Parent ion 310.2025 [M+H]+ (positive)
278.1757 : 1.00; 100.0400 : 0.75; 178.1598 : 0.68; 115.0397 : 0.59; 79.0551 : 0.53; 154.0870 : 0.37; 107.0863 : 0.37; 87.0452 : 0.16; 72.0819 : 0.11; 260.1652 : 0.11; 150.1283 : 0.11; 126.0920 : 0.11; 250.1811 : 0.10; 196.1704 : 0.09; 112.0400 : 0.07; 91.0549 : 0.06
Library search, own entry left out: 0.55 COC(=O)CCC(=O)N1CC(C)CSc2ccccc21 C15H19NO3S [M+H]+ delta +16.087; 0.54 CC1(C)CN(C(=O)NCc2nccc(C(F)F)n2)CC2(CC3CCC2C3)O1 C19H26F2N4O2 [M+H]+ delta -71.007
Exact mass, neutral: 309.1940
Formula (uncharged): C17H27NO4
Identify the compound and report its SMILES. COC(=O)CCC(=O)N1CC(C)(C)OC2(CC3CCC2C3)C1
MS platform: Bruker timsTOF Pro 2
CE: 40 eV
Collision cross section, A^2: 173.4
